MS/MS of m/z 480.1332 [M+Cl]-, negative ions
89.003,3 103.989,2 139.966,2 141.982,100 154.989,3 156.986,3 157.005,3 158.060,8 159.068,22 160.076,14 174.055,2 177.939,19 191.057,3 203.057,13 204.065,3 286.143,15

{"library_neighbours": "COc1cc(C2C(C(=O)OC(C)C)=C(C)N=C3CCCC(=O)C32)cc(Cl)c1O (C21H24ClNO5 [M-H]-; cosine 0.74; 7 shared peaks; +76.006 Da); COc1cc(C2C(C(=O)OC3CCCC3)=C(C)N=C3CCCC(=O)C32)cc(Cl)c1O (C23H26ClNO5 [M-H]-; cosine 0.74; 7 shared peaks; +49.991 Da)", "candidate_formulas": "C16H25FN7O5P (-0.2 ppm), C14H28FN5O8S (-1.0 ppm), C17H28Cl2F3N5O (+3.4 ppm), C15H24FN9O4S (-4.0 ppm), C24H28ClNO5 (-4.0 ppm); 99 CHNOPSFCl formulas within 5 ppm", "formula": "C24H28ClNO5", "precursor_ion": "C24H28Cl2NO5-", "fragments": "203.057 C11H9NO3-; 160.076 C10H10NO-; 158.060 C10H8NO-; 157.005 C7H6ClO2-; 154.989 C7H4ClO2-; 141.982 C6H3ClO2-; 89.003 C6HO-", "smiles": "COc1cc(C2C(C(=O)OC3CCCCC3)=C(C)NC3=C2C(=O)CCC3)cc(Cl)c1O", "instrument": "Orbitrap ID-X", "collision_energy": "NCE 60%"}
